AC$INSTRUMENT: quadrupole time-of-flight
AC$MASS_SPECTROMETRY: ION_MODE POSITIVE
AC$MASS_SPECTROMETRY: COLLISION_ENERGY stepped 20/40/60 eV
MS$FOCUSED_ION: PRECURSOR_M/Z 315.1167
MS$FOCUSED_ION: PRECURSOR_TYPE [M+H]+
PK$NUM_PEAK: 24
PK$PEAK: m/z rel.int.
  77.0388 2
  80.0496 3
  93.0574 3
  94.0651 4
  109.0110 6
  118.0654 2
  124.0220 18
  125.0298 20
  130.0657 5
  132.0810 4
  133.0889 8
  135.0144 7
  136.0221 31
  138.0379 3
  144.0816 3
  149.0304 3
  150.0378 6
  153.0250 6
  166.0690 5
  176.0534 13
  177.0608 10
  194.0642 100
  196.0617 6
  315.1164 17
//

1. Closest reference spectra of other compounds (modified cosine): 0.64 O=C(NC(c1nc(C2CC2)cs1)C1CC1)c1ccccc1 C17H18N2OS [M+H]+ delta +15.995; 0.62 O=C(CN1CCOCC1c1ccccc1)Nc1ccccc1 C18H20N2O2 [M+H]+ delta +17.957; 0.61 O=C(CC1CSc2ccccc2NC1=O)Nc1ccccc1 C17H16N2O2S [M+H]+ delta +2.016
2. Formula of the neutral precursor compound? C17H18N2O2S
3. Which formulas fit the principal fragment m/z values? 194.0642 C10H12NOS+; 177.0608 C10H11NS+; 176.0534 C10H10NS+; 136.0221 C7H6NS+; 135.0144 C7H5NS+; 133.0889 C9H11N+; 125.0298 C6H7NS+; 124.0220 C6H6NS+
4. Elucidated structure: O=C(CN1CCCS(=O)c2ccccc21)Nc1ccccc1
